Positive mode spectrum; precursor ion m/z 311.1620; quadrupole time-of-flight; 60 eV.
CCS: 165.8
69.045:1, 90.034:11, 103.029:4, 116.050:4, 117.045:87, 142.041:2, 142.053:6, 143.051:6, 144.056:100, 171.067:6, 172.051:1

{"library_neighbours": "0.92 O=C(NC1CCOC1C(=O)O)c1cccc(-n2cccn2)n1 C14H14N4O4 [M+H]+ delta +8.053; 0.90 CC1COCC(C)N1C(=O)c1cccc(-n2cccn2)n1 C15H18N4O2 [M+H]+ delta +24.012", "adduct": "[M+H]+", "formula": "C16H18N6O", "smiles": "CC(CNC(=O)c1cccc(-n2cccn2)n1)Cn1ccnc1"}
